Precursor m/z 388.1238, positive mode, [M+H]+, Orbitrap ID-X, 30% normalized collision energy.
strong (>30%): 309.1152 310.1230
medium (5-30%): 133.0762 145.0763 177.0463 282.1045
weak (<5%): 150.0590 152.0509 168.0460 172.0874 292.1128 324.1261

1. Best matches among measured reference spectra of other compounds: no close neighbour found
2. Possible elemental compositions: C18H18FN5O2S (0.0 ppm), C13H24ClF5NO2P (+3.1 ppm), C12H20ClF6N3O2 (+4.4 ppm), C13H21N7O3S2 (+4.6 ppm); 63 CHNOPSFCl formulas within 5 ppm
3. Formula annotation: C18H18FN5O2S
4. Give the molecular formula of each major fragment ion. 310.1230 C17H15FN4O+, 309.1152 C17H14FN4O+
5. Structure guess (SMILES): COc1cc(F)ccc1-c1ncnc(Nc2cccc(CS(C)(=N)=O)c2)n1
6. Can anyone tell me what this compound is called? Atuveciclib
